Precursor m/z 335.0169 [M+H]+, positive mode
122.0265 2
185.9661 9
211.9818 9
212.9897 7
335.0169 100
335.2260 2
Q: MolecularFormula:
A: C10H15BrN4O2S
Q: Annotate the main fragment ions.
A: 211.9818 C7H7BrN3+, 185.9661 C5H5BrN3+
Q: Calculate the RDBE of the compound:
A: 5
Q: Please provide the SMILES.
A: n1cc(Br)cnc1N1CC(CN(C)S(C)(=O)=O)C1
Q: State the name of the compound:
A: N-{[1-(5-bromopyrimidin-2-yl)azetidin-3-yl]methyl}-N-methylmethanesulfonamide
Q: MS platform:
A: Orbitrap ID-X
Q: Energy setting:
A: NCE 20%
